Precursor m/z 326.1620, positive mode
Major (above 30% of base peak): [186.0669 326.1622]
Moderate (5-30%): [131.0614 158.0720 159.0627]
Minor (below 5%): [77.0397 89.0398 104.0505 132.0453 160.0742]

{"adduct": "[M+H]+", "candidate_formulas": "C11H25Cl2N7 (-0.4 ppm), C17H19N5O2 (+2.6 ppm), C16H24ClN3O2 (-3.0 ppm), C12H20ClN9 (+5.2 ppm), C16H23NO6 (+6.7 ppm); 31 CHNOPSFCl formulas within 10 ppm", "formula": "C17H19N5O2", "precursor_ion": "C17H20N5O2+", "fragments": "186.0669 C10H8N3O+, 158.0720 C9H8N3+, 104.0505 C7H6N+", "rdbe": "11", "smiles": "Cc1cc(-n2cncn2)ccc1C(=O)N1CCCC2C(=O)NCC21", "instrument": "Bruker timsTOF Pro 2", "collision_energy": "stepped 20/40/60 eV", "ccs": "191.0"}
